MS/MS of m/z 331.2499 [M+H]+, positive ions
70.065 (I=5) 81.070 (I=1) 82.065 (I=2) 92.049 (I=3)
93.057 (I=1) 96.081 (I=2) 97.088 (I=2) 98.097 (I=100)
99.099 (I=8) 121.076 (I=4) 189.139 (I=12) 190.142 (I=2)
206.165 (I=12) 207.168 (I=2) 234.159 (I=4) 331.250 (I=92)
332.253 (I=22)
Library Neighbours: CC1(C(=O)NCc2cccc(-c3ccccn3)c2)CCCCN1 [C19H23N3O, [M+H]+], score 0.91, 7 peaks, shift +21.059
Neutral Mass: 330.2420
Formula: C19H30N4O
Precursor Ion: C19H31N4O+
Smiles: CC1CN(Cc2ccccn2)CCC1NC(=O)C1(C)CCCCN1
Name: 2-methyl-N-{3-methyl-1-[(pyridin-2-yl)methyl]piperidin-4-yl}piperidine-2-carboxamide
Instrument: Bruker timsTOF Pro 2
Collision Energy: stepped 20/40/60 eV
Ccs: 180.6
